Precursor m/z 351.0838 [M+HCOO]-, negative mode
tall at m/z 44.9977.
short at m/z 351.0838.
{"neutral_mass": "306.0861", "candidate_formulas": "C13H20FO3PS (+0.4 ppm), C15H18N2OS2 (-1.5 ppm), C7H11F5N6O2 (-2.5 ppm), C10H18F4N2S2 (+2.8 ppm), C9H15ClF4N4O (-4.8 ppm); 35 CHNOPSFCl formulas within 5 ppm", "formula": "C15H18N2OS2", "precursor_ion": "C16H19N2O3S2-", "groups": "urea; thiophene", "smiles": "O=C(NCc1cc(-c2ccsc2)cs1)NC1CCCC1", "instrument": "Orbitrap ID-X", "collision_energy": "stepped or merged NCE 15/20/60"}
